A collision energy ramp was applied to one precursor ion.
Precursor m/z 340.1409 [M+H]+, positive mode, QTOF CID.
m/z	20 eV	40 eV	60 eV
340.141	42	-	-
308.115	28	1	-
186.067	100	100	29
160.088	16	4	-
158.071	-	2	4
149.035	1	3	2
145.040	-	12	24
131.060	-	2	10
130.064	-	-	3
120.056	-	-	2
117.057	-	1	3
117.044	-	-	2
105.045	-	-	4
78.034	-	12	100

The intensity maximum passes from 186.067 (C10H8N3O+) at low energy to 78.034 (C5H4N+) at high energy.
- What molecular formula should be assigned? C17H17N5O3
- Resolved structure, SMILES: c1(C)c(C(=O)Nc2cc(C(=O)OC)n(C)c2)cnn1-c1ccccn1
